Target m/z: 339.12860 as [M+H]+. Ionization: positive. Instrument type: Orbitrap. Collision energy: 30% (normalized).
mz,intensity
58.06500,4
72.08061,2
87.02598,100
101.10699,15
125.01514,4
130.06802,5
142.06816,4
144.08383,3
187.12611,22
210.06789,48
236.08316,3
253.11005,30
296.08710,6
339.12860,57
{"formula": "C17H23ClN2OS", "smiles": "C1CCN(C(=O)Cc2ccccc2Cl)CCN1C1CCSC1"}
